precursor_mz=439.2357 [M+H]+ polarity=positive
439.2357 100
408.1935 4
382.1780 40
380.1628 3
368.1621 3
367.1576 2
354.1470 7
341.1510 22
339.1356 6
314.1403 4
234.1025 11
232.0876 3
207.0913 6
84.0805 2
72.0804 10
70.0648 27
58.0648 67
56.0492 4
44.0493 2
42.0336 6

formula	C25H26N8
rdbe	17
class	Diazinanes / Piperazines
smiles	Cc1nc(-c2cnn(C)c2)nc2c1[nH]c1ncc(-c3ccc(N4CCN(C)CC4)cc3)cc12
instrument	Orbitrap ID-X
collision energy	stepped or merged NCE 20/45/60
